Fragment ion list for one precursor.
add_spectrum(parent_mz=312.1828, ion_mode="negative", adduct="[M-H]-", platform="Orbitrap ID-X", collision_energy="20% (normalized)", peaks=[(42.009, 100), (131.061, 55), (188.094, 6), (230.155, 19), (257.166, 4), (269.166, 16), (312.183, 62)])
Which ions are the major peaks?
188.094 C9H10N5-
What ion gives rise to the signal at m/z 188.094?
C9H10N5-
What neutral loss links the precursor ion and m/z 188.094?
C8H12O
What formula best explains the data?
C17H23N5O
Sum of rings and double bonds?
9
Functional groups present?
amide, benzene ring
Structure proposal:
Cc1ccc(-n2nnnc2CNC(=O)CCC2CCCC2)cc1
